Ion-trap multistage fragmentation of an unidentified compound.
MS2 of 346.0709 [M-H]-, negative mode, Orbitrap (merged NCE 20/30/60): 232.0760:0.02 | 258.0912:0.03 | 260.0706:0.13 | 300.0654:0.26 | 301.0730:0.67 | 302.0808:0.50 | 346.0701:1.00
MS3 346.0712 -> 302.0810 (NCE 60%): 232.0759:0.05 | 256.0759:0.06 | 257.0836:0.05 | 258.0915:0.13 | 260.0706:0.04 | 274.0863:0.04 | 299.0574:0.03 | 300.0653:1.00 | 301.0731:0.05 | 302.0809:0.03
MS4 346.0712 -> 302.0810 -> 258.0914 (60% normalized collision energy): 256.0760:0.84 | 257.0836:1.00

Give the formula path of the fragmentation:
C20H12NO5- -(CO2)-> C19H12NO3- -(CO2)-> C18H12NO-
- Suggest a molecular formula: C20H13NO5
- Assign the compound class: Organoheterocyclic compounds > Benzopyrans > 1-benzopyrans
- Structure, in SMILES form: Nc1ccc2c(c1)C1(OC2=O)c2ccc(O)cc2Oc2cc(O)ccc21
- Chemical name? 6-Aminofluorescein
